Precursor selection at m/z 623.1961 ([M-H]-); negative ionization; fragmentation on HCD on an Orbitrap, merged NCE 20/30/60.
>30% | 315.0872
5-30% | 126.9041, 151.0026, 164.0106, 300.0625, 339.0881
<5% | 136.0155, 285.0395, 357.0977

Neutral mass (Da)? 624.2054
Write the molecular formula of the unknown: C29H36O15
Peak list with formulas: 315.0872 C17H15O6-, 300.0625 C16H12O6-, 164.0106 C8H4O4-
State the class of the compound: Phenylpropanoids and polyketides / Flavonoids
Any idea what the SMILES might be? COc1ccc(C2CC(=O)c3c(O)cc(OC4OC(COC5OC(C)C(O)C(O)C5O)C(O)C(O)C4O)cc3O2)cc1OC
Name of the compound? Methyl hesperidin
